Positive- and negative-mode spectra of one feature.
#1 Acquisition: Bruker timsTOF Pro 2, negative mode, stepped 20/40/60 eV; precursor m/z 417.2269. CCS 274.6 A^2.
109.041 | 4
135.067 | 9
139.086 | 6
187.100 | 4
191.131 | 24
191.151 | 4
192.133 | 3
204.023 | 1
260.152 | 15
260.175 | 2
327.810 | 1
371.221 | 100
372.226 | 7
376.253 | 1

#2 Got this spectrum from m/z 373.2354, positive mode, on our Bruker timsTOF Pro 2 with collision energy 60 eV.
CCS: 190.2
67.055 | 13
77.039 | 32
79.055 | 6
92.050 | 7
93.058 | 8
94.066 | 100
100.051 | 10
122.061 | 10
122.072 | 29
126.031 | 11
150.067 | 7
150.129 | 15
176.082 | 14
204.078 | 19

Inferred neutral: 372.2287 from 417.2269 as [M+HCOO]-, 372.2281 from 373.2354 as [M+H]+
Predicted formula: C19H28N6O2. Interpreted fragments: from the [M+HCOO]- precursor, 371.221 C19H27N6O2-, 260.152 C13H18N5O-, 139.086 C7H11N2O-, 109.041 C5H5N2O-. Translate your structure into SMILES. CC(C)Cn1nnc2c1CC(c1nc(CC(=O)NC3CCCC3)no1)CC2.
